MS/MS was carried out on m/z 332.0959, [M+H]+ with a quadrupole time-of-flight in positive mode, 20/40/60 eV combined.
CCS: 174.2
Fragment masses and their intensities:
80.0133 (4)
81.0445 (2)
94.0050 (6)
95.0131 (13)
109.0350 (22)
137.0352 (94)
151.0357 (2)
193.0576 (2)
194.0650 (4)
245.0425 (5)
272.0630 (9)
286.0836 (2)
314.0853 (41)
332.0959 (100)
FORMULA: C15H11F2N5O2
SMILES: Cn1nc(C(=O)Nc2cc(-c3c(F)cccc3F)[nH]n2)ccc1=O
